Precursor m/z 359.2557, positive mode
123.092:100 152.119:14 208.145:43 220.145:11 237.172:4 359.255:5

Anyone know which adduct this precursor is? [M+H]+
Give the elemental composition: C19H30N6O
Main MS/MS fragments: 237.172 C12H21N4O+; 220.145 C12H18N3O+; 208.145 C11H18N3O+; 152.119 C8H14N3+; 123.092 C7H11N2+
Rings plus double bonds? 8
Q: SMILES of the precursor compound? CCN1C(=O)CCC(CNC(C)c2cc(C)n(C)n2)C1c1cnn(C)c1
Instrument: Bruker timsTOF Pro 2
Collision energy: 20 eV
CCS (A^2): 187.9
